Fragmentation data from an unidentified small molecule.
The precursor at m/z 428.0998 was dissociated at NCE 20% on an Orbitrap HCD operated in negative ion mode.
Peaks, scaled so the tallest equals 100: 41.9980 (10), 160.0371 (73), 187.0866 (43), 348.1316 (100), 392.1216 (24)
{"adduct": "[M+Cl]-", "neutral_mass": "393.1300", "precursor_ion": "C19H18ClF3N3O3-", "fragments": "392.1216 C19H17F3N3O3-, 348.1316 C18H17F3N3O-, 41.9980 CNO-", "formula": "C19H18F3N3O3", "groups": "urea; carbamate; benzene ring; trifluoromethyl", "smiles": "Cc1ccc(N2CC(CNC(=O)Nc3ccccc3C(F)(F)F)OC2=O)cc1"}
